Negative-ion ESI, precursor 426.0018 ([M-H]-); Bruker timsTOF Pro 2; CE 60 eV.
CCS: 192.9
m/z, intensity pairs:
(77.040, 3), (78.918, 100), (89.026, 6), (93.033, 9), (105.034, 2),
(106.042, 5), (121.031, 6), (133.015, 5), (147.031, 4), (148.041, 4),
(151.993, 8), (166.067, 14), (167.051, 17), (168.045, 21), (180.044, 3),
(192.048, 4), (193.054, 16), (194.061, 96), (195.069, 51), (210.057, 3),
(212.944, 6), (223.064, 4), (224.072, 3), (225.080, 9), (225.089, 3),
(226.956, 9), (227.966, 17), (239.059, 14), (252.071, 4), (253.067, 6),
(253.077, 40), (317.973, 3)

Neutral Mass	427.0089
Diagnostic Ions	78.918 = bromide
Formula	C17H18BrNO5S
Smiles	O=C(OC)c1ccc(NS(=O)(=O)c2ccc(OCC)cc2C)c(Br)c1
